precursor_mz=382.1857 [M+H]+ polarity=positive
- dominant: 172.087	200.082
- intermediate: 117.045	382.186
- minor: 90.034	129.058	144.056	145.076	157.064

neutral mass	381.1776
formula	C18H22F3N5O
fragments	200.082 C11H10N3O+; 172.087 C10H10N3+; 90.034 C6H4N+
rdbe	9
smiles	CCc1nc(-c2ccc(C(=O)N3CCCN(CC(F)(F)F)CC3)cc2)n[nH]1
instrument	Bruker timsTOF Pro 2
collision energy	20/40/60 eV combined
ccs	191.3
